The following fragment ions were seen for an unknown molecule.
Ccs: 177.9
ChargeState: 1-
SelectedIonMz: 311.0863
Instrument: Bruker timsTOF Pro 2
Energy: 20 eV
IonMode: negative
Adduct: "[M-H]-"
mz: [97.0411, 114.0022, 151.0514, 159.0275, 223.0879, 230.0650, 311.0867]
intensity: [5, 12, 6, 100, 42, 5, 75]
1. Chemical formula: C17H16N2O2S
2. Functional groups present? amide, thioether, benzene ring
3. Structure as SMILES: c1cc2ccccc2cc1SC(C)C(=O)Nc1cc(C)no1
